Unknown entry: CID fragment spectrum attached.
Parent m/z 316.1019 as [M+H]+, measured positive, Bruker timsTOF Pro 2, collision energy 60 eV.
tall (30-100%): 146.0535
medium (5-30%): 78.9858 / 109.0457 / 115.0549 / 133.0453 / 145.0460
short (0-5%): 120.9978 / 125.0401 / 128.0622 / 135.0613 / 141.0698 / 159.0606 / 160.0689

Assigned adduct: [M+H]+. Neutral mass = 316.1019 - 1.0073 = 315.0946 Da.
Accurate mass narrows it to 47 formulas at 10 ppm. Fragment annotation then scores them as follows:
C13H16F2N3O2P -0.6 ppm, 100%
C12H12F3N5O2 +1.0 ppm, 95%
C14H18FNO4S +1.8 ppm, 100%
C17H15ClFN3 +2.4 ppm, 95%
C8H19FN5O3PS +5.1 ppm, 100%
Equally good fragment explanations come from C14H18FNO4S and C13H16F2N3O2P. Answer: C14H18FNO4S, with +1.8 ppm error and RDBE 6.
Fragment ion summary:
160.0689 C11H9F+, loss of C3H10NO4S
159.0606 C11H8F+, loss of C3H11NO4S
146.0535 C10H7F+, loss of C4H12NO4S
145.0460 C10H6F+, loss of C4H13NO4S
133.0453 C9H6F+, loss of C5H13NO4S
109.0457 C7H6F+, loss of C7H13NO4S; fluorobenzyl
78.9858 CH3O2S+, loss of C13H16FNO2
Annotation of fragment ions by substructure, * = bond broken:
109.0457 *C(*)c1ccc(F)cc1
78.9858 *S(C)(=O)=O
Output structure CS(=O)(=O)CC(=O)NCC1CCOC1c1ccc(F)cc1, formula C14H18FNO4S.
